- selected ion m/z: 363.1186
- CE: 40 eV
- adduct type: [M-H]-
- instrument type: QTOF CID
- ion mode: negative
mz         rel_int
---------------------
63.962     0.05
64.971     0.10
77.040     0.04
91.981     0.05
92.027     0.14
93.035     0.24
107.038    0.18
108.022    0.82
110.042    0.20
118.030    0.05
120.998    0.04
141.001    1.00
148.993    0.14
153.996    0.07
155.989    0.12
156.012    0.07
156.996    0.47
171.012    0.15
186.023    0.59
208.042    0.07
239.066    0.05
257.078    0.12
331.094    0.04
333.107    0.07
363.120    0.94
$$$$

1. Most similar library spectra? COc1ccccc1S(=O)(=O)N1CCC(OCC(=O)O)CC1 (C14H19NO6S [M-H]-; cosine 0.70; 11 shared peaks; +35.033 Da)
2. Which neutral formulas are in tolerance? C18H21FN2O3S (+0.5 ppm), C10H20ClF3N6O3 (+5.8 ppm), C11H22ClN8O2P (-9.1 ppm); 108 CHNOPSFCl formulas within 10 ppm
3. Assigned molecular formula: C18H21FN2O3S
4. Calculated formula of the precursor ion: C18H20FN2O3S-
5. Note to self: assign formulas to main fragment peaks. 186.023 C7H8NO3S-; 156.996 C6H5O3S-; 141.001 C6H5O2S-
6. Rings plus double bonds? 9
7. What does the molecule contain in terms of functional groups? methoxy; aniline nitrogen; sulfonamide; benzene ring; pyrrolidine; aryl fluoride
8. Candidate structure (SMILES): COc1ccccc1S(=O)(=O)NCC1CCN(c2ccc(F)cc2)C1
